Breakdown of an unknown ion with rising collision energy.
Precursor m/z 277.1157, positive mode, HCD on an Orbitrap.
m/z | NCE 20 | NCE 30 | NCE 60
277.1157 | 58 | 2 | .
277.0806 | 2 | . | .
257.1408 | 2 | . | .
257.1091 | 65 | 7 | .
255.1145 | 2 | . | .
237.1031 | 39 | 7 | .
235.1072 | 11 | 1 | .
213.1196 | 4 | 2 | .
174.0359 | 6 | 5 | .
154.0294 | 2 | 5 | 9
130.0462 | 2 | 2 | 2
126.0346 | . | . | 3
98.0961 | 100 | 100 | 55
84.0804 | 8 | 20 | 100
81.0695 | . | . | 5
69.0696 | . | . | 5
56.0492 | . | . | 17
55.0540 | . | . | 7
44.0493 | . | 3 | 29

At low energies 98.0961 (C6H12N+) dominates the spectrum; 84.0804 (C5H10N+) does so at high energies.
{"adduct": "[M+H]+", "fragments": "257.1091 C12H15F2N2O2+; 237.1031 C12H14FN2O2+; 98.0961 C6H12N+; 84.0804 C5H10N+; 56.0492 C3H6N+; 44.0493 C2H6N+", "formula": "C12H15F3N2O2", "smiles": "O=C(O)c1cn(CC2CCCCN2)cc1C(F)(F)F"}
